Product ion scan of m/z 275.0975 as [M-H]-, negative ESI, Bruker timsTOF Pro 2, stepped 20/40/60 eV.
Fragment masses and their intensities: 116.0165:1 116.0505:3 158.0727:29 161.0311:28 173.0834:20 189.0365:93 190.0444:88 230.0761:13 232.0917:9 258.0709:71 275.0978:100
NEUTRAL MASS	276.1045
PRECURSOR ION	C13H15N4OS-
FRAGMENTS	258.0709 C13H12N3OS-; 190.0444 C9H8N3S-; 158.0727 C9H8N3-
NEUTRAL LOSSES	H3N (ammonia) to 258.0709
FORMULA	C13H16N4OS
RDBE	8
GROUPS	amide; thioether; benzene ring
SMILES	CCC(Sc1nnc(-c2ccc(C)cc2)[nH]1)C(N)=O
